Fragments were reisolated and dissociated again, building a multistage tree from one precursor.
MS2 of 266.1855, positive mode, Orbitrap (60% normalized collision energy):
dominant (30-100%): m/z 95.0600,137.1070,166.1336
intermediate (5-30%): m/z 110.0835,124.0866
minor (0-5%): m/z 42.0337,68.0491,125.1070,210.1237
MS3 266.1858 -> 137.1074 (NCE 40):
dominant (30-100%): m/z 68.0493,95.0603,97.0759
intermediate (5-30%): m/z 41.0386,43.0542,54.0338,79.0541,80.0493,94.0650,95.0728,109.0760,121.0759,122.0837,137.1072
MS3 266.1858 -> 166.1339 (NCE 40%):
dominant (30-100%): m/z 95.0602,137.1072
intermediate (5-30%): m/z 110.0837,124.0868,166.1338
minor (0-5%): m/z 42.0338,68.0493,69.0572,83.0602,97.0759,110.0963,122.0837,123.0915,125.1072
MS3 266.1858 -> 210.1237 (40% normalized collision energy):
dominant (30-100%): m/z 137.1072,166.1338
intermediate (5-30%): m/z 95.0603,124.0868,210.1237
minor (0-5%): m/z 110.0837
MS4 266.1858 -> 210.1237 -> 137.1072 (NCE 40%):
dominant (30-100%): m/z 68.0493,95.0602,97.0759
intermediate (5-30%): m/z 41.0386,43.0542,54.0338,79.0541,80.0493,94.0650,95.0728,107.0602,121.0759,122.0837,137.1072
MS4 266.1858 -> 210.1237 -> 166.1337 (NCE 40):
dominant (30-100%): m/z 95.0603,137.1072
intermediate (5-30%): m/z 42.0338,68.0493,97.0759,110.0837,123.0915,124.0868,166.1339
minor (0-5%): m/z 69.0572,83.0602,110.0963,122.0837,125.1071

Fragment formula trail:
C14H24N3O2+ -(C6H11NO2)-> C8H13N2+
C14H24N3O2+ -(C5H8O2)-> C9H16N3+
C14H24N3O2+ -(C4H8)-> C10H16N3O2+ -(C2H3NO2)-> C8H13N2+
C14H24N3O2+ -(C4H8)-> C10H16N3O2+ -(CO2)-> C9H16N3+
ADDUCT: [M+H]+
FORMULA: C14H23N3O2
SMILES: c1(C(C)C)n[nH]c2c1CN(C(=O)OC(C)(C)C)CC2
